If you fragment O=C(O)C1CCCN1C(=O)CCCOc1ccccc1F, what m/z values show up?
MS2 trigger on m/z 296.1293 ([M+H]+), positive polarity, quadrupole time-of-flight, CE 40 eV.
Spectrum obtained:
dominant (above 30% of base peak)	70.0661,114.0557,116.0714,125.0405,184.0979
intermediate (5-30%)	69.0340,139.0560
minor (below 5%)	95.0296,97.0447,113.0406,153.0721,181.0672
